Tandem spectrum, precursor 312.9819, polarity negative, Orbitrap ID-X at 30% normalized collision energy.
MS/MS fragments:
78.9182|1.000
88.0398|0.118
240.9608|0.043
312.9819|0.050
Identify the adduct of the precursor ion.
[M-H]-
State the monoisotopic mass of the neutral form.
313.9902
Which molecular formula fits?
C11H11BrN2O4
Are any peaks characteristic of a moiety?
78.9182 = bromide
Proposed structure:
CC(O)C(=O)NN=Cc1cc2c(cc1Br)OCO2
